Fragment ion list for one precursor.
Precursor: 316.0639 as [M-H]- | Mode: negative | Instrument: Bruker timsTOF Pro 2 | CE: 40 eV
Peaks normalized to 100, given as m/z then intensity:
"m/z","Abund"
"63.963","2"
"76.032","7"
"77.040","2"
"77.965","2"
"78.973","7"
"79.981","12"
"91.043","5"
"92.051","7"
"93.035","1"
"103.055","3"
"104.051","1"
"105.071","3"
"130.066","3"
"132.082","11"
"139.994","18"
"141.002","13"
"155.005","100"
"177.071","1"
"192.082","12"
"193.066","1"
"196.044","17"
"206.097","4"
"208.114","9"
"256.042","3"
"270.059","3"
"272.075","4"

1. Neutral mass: 317.0722
2. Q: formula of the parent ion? C16H14NO4S-
3. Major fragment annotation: 196.044 C9H10NO2S-; 155.005 C6H5NO2S-; 141.002 C6H5O2S-; 139.994 C6H4O2S-; 79.981 H2NO2S-
4. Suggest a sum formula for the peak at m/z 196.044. C9H10NO2S-
5. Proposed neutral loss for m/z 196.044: C7H4O2
6. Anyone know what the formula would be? C16H15NO4S
7. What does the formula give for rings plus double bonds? 10
8. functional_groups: carboxylic acid; sulfonamide; benzene ring
9. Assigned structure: O=C(O)c1ccc(S(=O)(=O)NCC2Cc3ccccc32)cc1
